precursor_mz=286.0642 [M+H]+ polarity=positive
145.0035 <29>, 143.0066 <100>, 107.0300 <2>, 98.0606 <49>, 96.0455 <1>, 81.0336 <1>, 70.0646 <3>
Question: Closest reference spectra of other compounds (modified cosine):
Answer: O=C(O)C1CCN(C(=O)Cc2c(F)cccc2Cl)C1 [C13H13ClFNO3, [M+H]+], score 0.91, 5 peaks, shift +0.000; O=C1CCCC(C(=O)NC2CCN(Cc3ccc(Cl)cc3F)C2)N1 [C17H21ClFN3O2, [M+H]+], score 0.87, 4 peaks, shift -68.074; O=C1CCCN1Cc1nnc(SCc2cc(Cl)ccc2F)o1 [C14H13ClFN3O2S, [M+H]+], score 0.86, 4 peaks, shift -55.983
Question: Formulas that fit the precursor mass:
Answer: C13H13ClFNO3 (+0.4 ppm), C9H12ClN7S (+2.0 ppm), C14H8FN3O3 (+6.9 ppm); 42 CHNOPSFCl formulas within 10 ppm
Question: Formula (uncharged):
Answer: C13H13ClFNO3
Question: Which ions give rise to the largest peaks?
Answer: 143.0066 C7H5ClF+; 98.0606 C5H8NO+
Question: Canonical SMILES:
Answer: O=C(Cc1ccc(F)cc1Cl)NC1CC(C(=O)O)C1
Question: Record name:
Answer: (1s,3s)-3-[2-(2-chloro-4-fluorophenyl)acetamido]cyclobutane-1-carboxylic acid
Question: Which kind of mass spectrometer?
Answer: Bruker timsTOF Pro 2
Question: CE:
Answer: 40 eV
Question: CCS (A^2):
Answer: 159.9
